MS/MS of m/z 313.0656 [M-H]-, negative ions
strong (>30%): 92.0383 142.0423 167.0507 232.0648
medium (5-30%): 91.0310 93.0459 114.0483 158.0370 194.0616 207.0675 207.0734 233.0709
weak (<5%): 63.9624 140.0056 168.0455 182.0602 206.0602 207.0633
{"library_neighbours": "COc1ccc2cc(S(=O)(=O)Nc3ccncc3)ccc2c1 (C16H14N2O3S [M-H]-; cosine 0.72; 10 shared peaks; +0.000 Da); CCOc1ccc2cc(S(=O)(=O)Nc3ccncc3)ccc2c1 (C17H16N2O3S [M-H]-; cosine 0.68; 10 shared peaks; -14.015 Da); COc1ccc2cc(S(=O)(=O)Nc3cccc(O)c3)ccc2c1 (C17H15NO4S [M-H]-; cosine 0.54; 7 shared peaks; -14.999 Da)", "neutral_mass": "314.0725", "formula": "C16H14N2O3S", "smiles": "COc1ccc(S(=O)(=O)Nc2ccncc2)c2ccccc12", "instrument": "Bruker timsTOF Pro 2", "collision_energy": "60 eV", "ccs": "171.7"}
